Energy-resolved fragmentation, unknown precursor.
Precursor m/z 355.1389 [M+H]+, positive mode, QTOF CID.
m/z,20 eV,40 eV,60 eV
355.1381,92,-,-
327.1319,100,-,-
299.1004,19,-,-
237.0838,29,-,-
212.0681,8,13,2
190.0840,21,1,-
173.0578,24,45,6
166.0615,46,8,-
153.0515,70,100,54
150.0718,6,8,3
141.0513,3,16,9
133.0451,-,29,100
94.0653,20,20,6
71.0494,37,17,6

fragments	190.0840 C9H11F3N+; 173.0578 C9H8F3+; 166.0615 C7H8N3O2+; 153.0515 C9H7F2+; 141.0513 C8H7F2+; 133.0451 C9H6F+; 71.0494 C4H7O+
formula	C16H17F3N4O2
smiles	O=C(NCCc1ccc(C(F)(F)F)cc1)c1cn(C2CCOC2)nn1
